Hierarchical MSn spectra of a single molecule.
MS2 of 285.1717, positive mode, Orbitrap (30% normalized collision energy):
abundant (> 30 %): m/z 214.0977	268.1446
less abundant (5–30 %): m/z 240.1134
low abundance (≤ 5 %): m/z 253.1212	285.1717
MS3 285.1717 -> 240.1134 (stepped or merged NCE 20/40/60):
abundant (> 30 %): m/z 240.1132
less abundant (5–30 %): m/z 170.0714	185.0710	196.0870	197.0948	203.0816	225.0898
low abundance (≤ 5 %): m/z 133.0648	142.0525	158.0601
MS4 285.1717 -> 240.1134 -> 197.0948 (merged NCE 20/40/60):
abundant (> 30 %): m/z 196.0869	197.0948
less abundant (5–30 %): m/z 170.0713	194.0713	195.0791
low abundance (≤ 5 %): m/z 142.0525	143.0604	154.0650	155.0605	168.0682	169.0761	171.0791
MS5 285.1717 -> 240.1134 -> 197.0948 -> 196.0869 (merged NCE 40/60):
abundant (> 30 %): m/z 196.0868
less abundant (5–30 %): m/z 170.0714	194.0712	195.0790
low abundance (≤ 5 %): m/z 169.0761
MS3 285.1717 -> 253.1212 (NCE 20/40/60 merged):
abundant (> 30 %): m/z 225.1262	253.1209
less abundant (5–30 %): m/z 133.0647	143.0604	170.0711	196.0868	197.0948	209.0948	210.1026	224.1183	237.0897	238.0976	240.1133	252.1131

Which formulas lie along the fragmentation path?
C16H21N4O+ -(C2H7N)-> C14H14N3O+ -(C2H3O)-> C12H11N3+ -(H)-> C12H10N3+
C16H21N4O+ -(CH6N)-> C15H15N3O+
ADDUCT: [M+H]+
FORMULA: C16H20N4O
SMILES: COc1ccc(-c2ccnc(N3CCC(N)CC3)n2)cc1
NAME: 1-[4-(4-methoxyphenyl)pyrimidin-2-yl]piperidin-4-amine
